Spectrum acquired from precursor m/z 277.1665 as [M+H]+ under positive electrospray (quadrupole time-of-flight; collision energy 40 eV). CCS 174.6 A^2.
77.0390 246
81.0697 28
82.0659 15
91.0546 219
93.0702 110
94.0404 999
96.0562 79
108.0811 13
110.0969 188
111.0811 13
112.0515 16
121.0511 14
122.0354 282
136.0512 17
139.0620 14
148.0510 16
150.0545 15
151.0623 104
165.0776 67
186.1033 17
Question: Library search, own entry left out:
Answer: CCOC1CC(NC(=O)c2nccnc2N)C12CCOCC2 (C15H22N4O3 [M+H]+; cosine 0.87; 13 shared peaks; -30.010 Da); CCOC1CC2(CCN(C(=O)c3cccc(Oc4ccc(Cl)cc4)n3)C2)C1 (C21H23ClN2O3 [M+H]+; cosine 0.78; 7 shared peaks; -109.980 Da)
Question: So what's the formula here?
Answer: C14H20N4O2
Question: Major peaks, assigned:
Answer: 122.0354 C5H4N3O+, 110.0969 C7H12N+, 94.0404 C4H4N3+, 91.0546 C7H7+, 77.0390 C6H5+
Question: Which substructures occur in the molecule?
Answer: amide
Question: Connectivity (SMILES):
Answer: CCOC1CC(NC(=O)c2nccnc2N)C12CCC2
